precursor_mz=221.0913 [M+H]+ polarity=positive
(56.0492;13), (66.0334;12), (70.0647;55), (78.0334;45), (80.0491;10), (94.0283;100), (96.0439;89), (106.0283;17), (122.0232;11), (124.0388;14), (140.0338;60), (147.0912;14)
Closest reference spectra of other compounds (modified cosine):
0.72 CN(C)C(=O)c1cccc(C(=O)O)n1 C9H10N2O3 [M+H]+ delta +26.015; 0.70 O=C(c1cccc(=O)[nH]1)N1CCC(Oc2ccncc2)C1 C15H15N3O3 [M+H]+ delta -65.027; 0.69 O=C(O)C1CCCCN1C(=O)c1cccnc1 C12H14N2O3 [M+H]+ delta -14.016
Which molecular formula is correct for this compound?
C11H12N2O3
For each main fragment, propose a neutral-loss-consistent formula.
147.0912 C9H11N2+, 124.0388 C6H6NO2+, 106.0283 C6H4NO+, 96.0439 C5H6NO+, 94.0283 C5H4NO+, 78.0334 C5H4N+, 70.0647 C4H8N+, 56.0492 C3H6N+
Molecular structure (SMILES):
O=C(O)c1cccc(C(=O)N2CCCC2)n1
Instrument:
Orbitrap ID-X
Energy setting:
NCE 60%
